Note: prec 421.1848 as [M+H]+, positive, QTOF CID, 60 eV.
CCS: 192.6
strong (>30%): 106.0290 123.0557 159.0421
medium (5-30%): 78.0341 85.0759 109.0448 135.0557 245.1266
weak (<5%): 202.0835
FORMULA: C21H23F3N4O2
SMILES: O=C(NCCC(=O)N1CCN(Cc2cccc(C(F)(F)F)c2)CC1)c1ccncc1
